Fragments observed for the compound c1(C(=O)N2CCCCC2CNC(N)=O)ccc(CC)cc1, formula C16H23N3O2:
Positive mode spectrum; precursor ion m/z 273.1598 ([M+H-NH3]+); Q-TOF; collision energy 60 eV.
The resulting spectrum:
77.0388 <1.00>, 79.0545 <0.97>, 90.0470 <0.03>, 102.0465 <0.02>, 103.0545 <0.77>, 105.0702 <0.60>, 133.0650 <0.21>, 214.1453 <0.03>
Ion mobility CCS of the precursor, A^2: 165.5
